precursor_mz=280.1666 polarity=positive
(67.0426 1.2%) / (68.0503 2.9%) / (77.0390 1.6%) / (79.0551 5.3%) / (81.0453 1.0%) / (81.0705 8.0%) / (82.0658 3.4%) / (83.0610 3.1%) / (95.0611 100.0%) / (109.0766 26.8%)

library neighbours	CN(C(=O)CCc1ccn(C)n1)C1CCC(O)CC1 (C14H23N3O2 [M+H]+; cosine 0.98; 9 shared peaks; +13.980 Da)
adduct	[M+H]+
formula	C14H21N3O3
rdbe	6
smiles	Cn1ccc(CCC(=O)NC2CCC(C(=O)O)CC2)n1
instrument	Bruker timsTOF Pro 2
collision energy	60 eV
ccs	172.3
